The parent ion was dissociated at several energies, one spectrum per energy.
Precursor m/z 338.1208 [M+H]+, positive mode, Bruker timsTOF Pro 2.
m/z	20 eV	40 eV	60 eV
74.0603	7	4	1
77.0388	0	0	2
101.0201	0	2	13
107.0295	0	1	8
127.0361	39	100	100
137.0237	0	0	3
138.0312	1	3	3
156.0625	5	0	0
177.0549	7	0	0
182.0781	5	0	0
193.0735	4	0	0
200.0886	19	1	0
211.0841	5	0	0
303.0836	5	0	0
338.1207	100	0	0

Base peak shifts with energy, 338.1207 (C17H18F2NO4+) first, then 127.0361 (C7H5F2+) at the top of the ramp.
Q: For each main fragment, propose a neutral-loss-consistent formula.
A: 200.0886 C10H12F2NO+; 127.0361 C7H5F2+
Q: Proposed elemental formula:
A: C17H17F2NO4
Q: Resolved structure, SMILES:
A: C(NCC(O)COc1ccc2c(c1)OCO2)c1ccc(F)c(F)c1
